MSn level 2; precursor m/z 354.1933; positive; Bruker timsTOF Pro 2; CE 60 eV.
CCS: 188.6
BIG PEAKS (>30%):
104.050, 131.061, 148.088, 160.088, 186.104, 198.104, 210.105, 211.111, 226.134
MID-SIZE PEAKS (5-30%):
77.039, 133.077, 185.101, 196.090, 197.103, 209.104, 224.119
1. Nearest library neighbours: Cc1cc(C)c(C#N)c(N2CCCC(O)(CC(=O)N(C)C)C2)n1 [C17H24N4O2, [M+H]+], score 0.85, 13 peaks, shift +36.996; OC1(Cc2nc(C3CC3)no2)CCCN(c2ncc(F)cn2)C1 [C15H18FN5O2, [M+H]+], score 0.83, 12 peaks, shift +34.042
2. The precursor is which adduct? [M+H]+
3. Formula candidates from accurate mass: C13H29Cl2N7 (-0.4 ppm), C19H23N5O2 (+2.4 ppm), C18H27NO6 (+6.2 ppm); 33 CHNOPSFCl formulas within 10 ppm
4. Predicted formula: C19H23N5O2
5. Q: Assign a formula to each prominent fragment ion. 226.134 C14H16N3+, 210.105 C13H12N3+, 160.088 C9H10N3+, 148.088 C8H10N3+, 131.061 C8H7N2+
6. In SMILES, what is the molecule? Cc1cc(C)c(C#N)c(N2CCCC(O)(Cc3nc(C4CC4)no3)C2)n1
